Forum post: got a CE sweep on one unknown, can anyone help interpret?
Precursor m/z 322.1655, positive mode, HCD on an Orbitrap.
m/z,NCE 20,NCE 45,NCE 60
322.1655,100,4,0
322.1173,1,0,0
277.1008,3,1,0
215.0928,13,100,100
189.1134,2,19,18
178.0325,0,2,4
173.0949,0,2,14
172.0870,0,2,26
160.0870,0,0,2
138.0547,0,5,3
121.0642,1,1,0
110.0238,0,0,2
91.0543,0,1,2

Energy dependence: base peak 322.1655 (C18H20N5O+) at low CE -> 215.0928 (C11H11N4O+) at high CE.
By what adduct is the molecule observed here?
[M+H]+
Peak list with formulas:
215.0928 C11H11N4O+; 189.1134 C10H13N4+; 173.0949 C10H11N3+; 172.0870 C10H10N3+
Composition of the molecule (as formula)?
C18H19N5O
Structure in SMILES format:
Cc1ccccc1NC(=O)NCc1cc(-c2ccncc2)nn1C
